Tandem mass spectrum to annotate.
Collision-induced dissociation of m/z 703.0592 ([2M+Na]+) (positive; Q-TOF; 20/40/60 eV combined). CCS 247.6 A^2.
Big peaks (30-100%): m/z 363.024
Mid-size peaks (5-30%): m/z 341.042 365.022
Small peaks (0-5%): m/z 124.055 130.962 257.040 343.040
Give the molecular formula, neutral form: C14H13FN2O3S2
Structure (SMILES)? c1cccc(N2CCC(NS(=O)(=O)c3cccs3)C2=O)c1F
